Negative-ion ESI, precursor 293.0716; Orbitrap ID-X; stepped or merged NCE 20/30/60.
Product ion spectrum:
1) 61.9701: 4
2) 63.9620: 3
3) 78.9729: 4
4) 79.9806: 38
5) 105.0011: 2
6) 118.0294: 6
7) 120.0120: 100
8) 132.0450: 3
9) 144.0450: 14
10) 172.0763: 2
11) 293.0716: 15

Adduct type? [M-H]-. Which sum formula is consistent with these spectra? C12H14N4O3S. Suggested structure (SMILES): O=S(=O)(NCc1cn(-c2ccc(O)cc2)nn1)C1CC1.
